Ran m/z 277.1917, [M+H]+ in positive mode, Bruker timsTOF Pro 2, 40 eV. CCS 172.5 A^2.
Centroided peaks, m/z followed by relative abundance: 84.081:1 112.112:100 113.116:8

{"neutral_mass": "276.1838", "formula": "C16H24N2O2", "rdbe": "6", "smiles": "CCOc1ccc(NC(=O)CN2CCCCCC2)cc1"}
